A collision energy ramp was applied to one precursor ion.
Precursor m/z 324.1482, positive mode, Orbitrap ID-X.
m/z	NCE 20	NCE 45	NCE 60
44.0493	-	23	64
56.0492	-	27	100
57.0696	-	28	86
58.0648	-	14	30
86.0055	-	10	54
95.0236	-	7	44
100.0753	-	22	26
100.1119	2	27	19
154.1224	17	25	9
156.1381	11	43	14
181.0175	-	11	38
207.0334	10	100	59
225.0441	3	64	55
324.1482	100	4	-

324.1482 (C14H22N5O2S+) dominates at low energy and 56.0492 (C3H6N+) at high energy.
Question: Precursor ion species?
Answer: [M+H]+
Question: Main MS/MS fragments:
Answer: 225.0441 C8H9N4O2S+; 207.0334 C8H7N4OS+; 181.0175 C6H5N4OS+; 156.1381 C9H18NO+; 154.1224 C9H16NO+; 100.1119 C6H14N+; 100.0753 C5H10NO+; 58.0648 C3H8N+
Question: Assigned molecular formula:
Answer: C14H21N5O2S
Question: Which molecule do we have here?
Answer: N-{[4-(2-methylpropyl)morpholin-2-yl]methyl}-5-(1,2-oxazol-3-yl)-1,3,4-thiadiazol-2-amine
Question: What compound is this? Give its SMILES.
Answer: c1(NCC2CN(CC(C)C)CCO2)nnc(-c2ccon2)s1
